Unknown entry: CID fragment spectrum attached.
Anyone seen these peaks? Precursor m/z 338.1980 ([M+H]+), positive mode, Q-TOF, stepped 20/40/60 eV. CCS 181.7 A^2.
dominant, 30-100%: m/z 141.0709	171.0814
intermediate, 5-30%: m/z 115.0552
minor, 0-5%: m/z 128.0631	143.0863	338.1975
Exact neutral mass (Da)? 337.1903. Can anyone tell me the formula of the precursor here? C19H24N5O+. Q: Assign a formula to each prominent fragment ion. 171.0814 C12H11O+; 143.0863 C11H11+; 141.0709 C11H9+; 115.0552 C9H7+. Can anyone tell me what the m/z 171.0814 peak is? C12H11O+. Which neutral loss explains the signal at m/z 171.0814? C7H13N5. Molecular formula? C19H23N5O. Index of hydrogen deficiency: 11. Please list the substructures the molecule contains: methoxy; primary amine; tertiary amine; benzene ring; pyrrolidine. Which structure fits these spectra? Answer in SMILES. c1cc(OC)c(CN2CCC(n3cc(CN)nn3)C2)c2ccccc12.
